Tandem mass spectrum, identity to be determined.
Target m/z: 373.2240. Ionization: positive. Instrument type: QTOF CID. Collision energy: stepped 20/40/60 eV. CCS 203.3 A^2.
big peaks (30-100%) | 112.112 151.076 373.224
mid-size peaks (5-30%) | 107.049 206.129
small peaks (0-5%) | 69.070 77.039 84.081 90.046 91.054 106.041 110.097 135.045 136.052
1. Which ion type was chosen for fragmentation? [M+H]+
2. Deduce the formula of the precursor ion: C20H29N4O3+
3. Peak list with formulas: 206.129 C11H16N3O+; 151.076 C9H11O2+; 112.112 C7H14N+; 107.049 C7H7O+; 84.081 C5H10N+
4. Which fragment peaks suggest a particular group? 107.049 = hydroxybenzyl, 91.054 = benzyl/tropylium, 84.081 = tetrahydropyridinium (piperidine type)
5. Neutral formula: C20H28N4O3
6. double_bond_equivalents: 9
7. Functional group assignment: amide, methoxy, tertiary amine, benzene ring, piperidine, pyrazole
8. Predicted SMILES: COc1ccc(CNC(=O)c2cnn(CCN3CCCCC3)c2)cc1OC
